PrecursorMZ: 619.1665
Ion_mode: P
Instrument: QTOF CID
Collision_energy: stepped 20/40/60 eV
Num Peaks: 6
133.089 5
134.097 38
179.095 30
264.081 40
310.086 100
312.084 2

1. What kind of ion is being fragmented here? [2M+H]+
2. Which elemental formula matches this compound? C13H15N3O4S
3. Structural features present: carboxylic acid, aniline nitrogen, sulfonamide, benzene ring, imidazole
4. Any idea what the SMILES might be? CC(C)(C(=O)O)c1ccc(NS(=O)(=O)c2cnc[nH]2)cc1
